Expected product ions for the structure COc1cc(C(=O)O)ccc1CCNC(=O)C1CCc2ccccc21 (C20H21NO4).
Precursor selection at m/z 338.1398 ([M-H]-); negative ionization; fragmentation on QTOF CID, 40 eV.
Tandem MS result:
**>30%** 106.0422 [C7H6O-]	135.0688 [C8H9NO-]
**5-30%** 150.0315 [C8H6O3-]	279.1268 [C18H17NO2-]
**<5%** 115.0539 [C9H7-]	116.0518 [C8H6N-]	118.0647 [C8H8N-]
Collision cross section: 182.8
